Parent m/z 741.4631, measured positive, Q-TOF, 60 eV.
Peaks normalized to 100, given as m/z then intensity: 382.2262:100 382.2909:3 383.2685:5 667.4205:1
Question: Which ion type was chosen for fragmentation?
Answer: [2M+Na]+
Question: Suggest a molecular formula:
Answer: C21H30FN3O
Question: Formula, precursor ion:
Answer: C42H60F2N6NaO2+
Question: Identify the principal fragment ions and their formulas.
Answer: 382.2262 C21H30FN3NaO+
